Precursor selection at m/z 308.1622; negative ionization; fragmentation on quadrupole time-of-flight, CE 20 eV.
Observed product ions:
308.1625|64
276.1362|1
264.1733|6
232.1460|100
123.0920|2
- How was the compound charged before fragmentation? [M-H]-
- Which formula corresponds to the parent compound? C15H23N3O4
- Structure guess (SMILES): COC1CC(CC(=O)O)N(C(=O)c2cnn(C(C)(C)C)c2)C1
